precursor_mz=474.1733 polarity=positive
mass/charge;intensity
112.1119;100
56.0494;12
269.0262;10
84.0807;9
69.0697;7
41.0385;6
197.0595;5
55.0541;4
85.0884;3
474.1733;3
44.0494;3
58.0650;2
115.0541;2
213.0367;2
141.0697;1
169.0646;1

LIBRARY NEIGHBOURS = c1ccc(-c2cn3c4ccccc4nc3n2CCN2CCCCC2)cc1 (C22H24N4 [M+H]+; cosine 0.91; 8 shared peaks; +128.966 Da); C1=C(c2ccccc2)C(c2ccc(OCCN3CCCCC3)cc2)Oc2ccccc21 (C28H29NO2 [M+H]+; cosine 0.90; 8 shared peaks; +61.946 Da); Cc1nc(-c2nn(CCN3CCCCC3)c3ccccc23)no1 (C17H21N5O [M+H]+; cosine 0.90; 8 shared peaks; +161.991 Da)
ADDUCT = [M+H]+
CANDIDATE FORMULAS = C28H27NO4S (-0.1 ppm), C18H31ClF3N5S2 (-0.3 ppm), C25H25F2NO6 (+2.2 ppm), C14H24F4N9O3P (-3.3 ppm), C16H31ClF3NO9 (+4.4 ppm); 131 CHNOPSFCl formulas within 5 ppm
FORMULA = C28H27NO4S
PRECURSOR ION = C28H28NO4S+
FRAGMENTS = 269.0262 C15H9O3S+; 112.1119 C7H14N+; 84.0807 C5H10N+; 69.0697 C5H9+; 56.0494 C3H6N+; 55.0541 C4H7+; 41.0385 C3H5+
CLASS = Organic oxygen compounds > Organooxygen compounds > Carbonyl compounds
NAME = raloxifene
SMILES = O=C(c1ccc(OCCN2CCCCC2)cc1)c1c(-c2ccc(O)cc2)sc2cc(O)ccc12
INSTRUMENT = Orbitrap ID-X, MSn scans merged into one pseudo-MS2
COLLISION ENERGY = stepped or merged NCE 20/40/45/60
